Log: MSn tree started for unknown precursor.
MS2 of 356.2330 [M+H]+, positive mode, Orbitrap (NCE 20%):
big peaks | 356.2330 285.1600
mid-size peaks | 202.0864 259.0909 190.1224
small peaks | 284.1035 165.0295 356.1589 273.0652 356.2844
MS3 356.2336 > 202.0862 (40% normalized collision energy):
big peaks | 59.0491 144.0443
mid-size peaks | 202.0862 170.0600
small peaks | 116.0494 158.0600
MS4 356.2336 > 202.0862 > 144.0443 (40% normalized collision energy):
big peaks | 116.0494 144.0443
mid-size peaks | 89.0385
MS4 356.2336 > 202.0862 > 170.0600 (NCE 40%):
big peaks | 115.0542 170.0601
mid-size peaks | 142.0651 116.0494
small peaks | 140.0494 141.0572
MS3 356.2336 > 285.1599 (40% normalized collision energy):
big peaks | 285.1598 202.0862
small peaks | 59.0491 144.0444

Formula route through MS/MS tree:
C21H30N3O2+ -(C9H18N2)-> C12H12NO2+ -(C3H6O)-> C9H6NO+
C21H30N3O2+ -(C9H18N2)-> C12H12NO2+ -(CH4O)-> C11H8NO+
C21H30N3O2+ -(C4H9N)-> C17H21N2O2+
FORMULA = C21H29N3O2
SMILES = O=C(c1cn(CCOC)c2ccccc12)N1CCCC1CN1CCCC1
